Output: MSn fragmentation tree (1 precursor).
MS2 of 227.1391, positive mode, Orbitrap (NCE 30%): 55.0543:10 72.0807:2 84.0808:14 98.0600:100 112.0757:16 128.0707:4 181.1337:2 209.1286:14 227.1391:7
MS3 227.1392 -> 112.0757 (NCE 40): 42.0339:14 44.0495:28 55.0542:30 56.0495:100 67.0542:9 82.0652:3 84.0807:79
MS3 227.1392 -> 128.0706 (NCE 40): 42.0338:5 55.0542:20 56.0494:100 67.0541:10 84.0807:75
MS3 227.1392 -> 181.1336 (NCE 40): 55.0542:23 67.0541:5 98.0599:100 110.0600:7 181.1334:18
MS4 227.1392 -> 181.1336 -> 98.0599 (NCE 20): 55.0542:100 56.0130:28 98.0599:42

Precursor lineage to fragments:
C11H19N2O3+ -(C5H9NO2)-> C6H10NO+
C11H19N2O3+ -(C5H9NO)-> C6H10NO2+
C11H19N2O3+ -(CH2O2)-> C10H17N2O+ -(C5H9N)-> C5H8NO+
Question: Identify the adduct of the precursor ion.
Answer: [M+H]+
Question: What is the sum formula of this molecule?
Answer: C11H18N2O3
Question: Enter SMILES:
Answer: O=C(O)C1CCCN(C(=O)N2CCCC2)C1
Question: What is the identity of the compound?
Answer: 1-(pyrrolidine-1-carbonyl)piperidine-3-carboxylic acid
